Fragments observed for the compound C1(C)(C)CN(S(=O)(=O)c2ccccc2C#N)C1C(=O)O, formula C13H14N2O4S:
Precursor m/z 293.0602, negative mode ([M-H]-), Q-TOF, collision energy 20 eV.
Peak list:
[99.0453,1000] (C5H7O2-), [165.9969,37] (C7H4NO2S-), [249.0706,61] (C12H13N2O2S-), [265.0654,256] (C12H13N2O3S-), [293.0604,29] (C13H13N2O4S-)
Collision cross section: 163.6
